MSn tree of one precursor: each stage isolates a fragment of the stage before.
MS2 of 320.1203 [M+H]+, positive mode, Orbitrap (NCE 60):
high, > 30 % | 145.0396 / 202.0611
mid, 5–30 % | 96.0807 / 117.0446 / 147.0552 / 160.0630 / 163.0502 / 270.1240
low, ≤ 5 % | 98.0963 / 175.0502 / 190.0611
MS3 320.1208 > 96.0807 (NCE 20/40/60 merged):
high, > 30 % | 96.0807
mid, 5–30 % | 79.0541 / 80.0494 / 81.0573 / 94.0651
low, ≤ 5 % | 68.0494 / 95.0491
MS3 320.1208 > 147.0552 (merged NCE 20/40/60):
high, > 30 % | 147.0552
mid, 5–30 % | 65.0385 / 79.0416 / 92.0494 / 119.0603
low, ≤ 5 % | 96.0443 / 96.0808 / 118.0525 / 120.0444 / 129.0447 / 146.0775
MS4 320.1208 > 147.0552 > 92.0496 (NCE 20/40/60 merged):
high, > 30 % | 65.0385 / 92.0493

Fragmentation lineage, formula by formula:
C16H16F2N3O2+ -(C10H6F2N2O2)-> C6H10N+
C16H16F2N3O2+ -(C8H9F2NO)-> C8H7N2O+ -(C2HNO)-> C6H6N+
1. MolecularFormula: C16H15F2N3O2
2. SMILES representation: O=C(c1cc2ccncc2c(=O)[nH]1)N1CCC2(CC1)CC2(F)F
